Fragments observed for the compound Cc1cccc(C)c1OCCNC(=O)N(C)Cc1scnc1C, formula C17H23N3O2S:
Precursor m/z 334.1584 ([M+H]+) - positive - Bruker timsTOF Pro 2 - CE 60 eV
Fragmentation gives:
141.0485	250
127.0330	89
125.0715	121
113.0298	999
112.0221	996
109.0766	62
105.0705	38
102.0376	76
101.0714	57
100.0221	720
99.0144	20
95.0611	48
85.0115	364
82.0659	51
80.0502	62
77.0395	30
73.0112	83
70.9956	45
Ion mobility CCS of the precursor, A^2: 175.8
